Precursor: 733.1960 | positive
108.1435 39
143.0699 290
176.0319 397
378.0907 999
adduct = [2M+Na]+
neutral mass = 355.1024
formula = C15H21N3O3S2
smiles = CC(C)n1cc(S(=O)(=O)N2CC(CO)C(c3ccsc3)C2)cn1
instrument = Bruker timsTOF Pro 2
collision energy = 60 eV
ccs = 273.7
